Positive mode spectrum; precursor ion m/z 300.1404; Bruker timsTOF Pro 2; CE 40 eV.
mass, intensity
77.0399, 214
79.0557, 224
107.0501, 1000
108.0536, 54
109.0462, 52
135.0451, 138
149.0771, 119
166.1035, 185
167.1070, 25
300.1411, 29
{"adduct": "[M+H]+", "candidate_formulas": "C18H18FNO2 (+3.2 ppm), C12H20F3NO4 (-4.4 ppm), C13H18F5NO (+7.6 ppm), C11H15F2N7O (+8.4 ppm); 28 CHNOPSFCl formulas within 10 ppm", "formula": "C18H18FNO2", "fragments": "166.1035 C10H13FN+; 149.0771 C10H10F+; 135.0451 C8H7O2+; 109.0462 C7H6F+", "smiles": "C1CC(c2cccc(F)c2)CN1C(=O)Cc1ccccc1O"}
